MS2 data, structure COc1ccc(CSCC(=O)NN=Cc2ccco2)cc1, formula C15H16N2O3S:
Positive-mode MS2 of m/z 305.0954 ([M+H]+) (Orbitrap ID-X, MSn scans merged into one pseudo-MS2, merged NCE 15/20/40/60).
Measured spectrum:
strong (>30%): 121.065 [C8H9O+] 78.046 [C6H6+]
medium (5-30%): 91.054 [C7H7+] 77.038 [C6H5+] 95.049 [C6H7O+] 51.023 [C4H3+] 52.031 65.038 [C5H5+]
weak (<5%): 106.041 [C7H6O+] 105.045 [C6H5N2+]
